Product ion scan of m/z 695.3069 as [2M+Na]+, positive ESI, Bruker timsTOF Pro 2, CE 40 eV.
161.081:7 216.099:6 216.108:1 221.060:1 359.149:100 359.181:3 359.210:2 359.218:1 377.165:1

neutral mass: 336.1586
formula: C19H20N4O2
smiles: CC(Oc1cccc2ccccc12)C(=O)Nc1nnc2n1CCCC2
